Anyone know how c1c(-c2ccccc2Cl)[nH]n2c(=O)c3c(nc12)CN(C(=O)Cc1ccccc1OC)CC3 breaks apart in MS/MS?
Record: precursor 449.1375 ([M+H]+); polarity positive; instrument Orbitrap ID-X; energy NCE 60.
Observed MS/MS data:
70.0650;0.10,80.0493;0.20,91.0540;0.47,93.0697;0.22,98.0598;0.09,109.0647;0.16,119.0602;0.12,121.0647;1.00,194.0480;0.26,244.0637;0.29,256.0637;0.12,272.0588;0.63,273.0904;0.22,284.0587;0.10,299.0699;0.12,301.0853;0.40.
